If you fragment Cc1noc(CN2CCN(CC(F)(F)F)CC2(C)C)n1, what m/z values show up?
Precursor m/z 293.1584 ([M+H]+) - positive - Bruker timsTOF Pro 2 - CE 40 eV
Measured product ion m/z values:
Peak m/z|intensity
84.081|0.349
98.097|0.152
106.047|0.061
110.022|0.120
110.097|0.076
124.037|0.077
126.053|0.277
138.053|0.105
152.068|0.083
153.066|0.103
166.081|0.336
167.081|0.078
178.084|0.157
180.100|0.396
194.103|0.184
209.127|1.000
